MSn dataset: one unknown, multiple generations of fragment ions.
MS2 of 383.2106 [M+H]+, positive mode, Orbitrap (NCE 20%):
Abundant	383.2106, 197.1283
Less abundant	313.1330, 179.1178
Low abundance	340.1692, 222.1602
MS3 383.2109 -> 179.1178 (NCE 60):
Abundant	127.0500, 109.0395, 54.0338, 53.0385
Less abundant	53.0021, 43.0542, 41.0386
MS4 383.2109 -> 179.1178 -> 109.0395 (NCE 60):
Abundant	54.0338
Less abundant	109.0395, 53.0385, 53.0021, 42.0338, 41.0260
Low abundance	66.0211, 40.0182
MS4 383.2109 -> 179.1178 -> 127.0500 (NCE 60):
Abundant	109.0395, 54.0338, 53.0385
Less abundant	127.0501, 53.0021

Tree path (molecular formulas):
C18H31N4O3S+ -(C8H16N2O2S)-> C10H15N2O+ -(C5H10)-> C5H5N2O+
{"formula": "C18H30N4O3S", "smiles": "CCC(CC)n1nc(C(=O)N2CCN(C3CCS(=O)(=O)C3)CC2)cc1C"}
